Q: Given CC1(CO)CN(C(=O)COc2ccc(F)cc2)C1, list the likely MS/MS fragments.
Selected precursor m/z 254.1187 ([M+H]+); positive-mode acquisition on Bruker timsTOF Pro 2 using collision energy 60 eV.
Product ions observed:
73.008	4
74.016	15
75.024	35
77.039	18
82.066	6	C5H8N+
95.030	100	C6H4F+
97.046	8	C6H6F+
125.040	2	C7H6FO+
